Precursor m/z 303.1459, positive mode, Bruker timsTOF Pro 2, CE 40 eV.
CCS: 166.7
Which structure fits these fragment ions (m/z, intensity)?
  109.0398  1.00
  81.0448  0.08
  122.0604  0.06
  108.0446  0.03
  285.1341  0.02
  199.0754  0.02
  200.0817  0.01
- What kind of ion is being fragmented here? [M+H]+
- Identify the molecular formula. C15H18N4O3
- Annotated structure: Cc1nc(C(=O)Nc2ccc(OCC(=O)N(C)C)cc2)c[nH]1
